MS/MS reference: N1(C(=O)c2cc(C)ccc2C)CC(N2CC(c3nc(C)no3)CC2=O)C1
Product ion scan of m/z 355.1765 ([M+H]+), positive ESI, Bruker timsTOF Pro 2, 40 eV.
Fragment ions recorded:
[77.039]=4 C6H5+;
[79.055]=5;
[94.066]=9 C6H8N+;
[96.045]=4 C5H6NO+;
[103.055]=6 C8H7+;
[105.070]=60 C8H9+;
[122.061]=24 C7H8NO+;
[133.065]=100 C9H9O+;
[140.071]=88;
[151.051]=7 C7H7N2O2+;
[224.103]=25
CCS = 188.9
